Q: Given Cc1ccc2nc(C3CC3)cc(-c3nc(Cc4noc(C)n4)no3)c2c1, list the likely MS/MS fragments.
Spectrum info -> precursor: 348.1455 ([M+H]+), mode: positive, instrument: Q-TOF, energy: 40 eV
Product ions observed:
    productMz 167.074 | y 12
    productMz 181.090 | y 2
    productMz 182.097 | y 26
    productMz 183.105 | y 100
    productMz 209.108 | y 8
    productMz 210.096 | y 6
    productMz 225.104 | y 6
    productMz 237.103 | y 8
    productMz 252.114 | y 10
    productMz 291.125 | y 3
    productMz 348.147 | y 2
